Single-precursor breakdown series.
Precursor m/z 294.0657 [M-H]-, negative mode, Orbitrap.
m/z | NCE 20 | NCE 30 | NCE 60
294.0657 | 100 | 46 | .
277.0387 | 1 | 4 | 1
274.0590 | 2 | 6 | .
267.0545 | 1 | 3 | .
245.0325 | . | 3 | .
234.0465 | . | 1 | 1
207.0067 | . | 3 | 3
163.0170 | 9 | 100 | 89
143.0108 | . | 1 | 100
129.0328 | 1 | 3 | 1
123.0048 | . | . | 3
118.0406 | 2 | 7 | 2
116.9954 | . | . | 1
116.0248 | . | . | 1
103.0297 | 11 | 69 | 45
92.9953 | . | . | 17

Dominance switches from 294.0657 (C14H8F4N3-) to 143.0108 (C7H2F3-) across the collision energy range.
FRAGMENTS: 163.0170 C7H3F4-, 143.0108 C7H2F3-, 103.0297 C6H3N2-
FORMULA: C14H9F4N3
SMILES: N#Cc1ccc(NCc2cc(F)cc(C(F)(F)F)c2)cn1
